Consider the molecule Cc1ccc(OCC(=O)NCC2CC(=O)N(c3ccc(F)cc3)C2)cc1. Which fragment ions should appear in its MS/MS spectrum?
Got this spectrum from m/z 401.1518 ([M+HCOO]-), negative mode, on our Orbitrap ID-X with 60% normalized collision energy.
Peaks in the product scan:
S > 30 %	44.998, 107.050 [C7H7O-]
M 5–30 %	106.065 [C7H8N-], 110.040 [C6H5FN-], 174.091 [C11H12NO-], 178.066
W ≤ 5 %	125.024 [C6H5O3-], 150.071 [C9H9FN-], 297.140
